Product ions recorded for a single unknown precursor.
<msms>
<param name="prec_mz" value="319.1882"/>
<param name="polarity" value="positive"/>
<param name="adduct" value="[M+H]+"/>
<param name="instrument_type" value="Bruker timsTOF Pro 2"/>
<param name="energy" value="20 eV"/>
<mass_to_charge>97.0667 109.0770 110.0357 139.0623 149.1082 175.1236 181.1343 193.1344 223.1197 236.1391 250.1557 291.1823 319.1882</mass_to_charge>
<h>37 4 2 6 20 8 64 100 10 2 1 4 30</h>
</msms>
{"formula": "C15H22N6O2", "name": "N-{[(2R,3S)-2-(1-ethyl-1H-pyrazol-4-yl)oxan-3-yl]methyl}-1-methyl-1H-1,2,3-triazole-5-carboxamide", "smiles": "c1nn(CC)cc1C1OCCCC1CNC(=O)c1cnnn1C"}
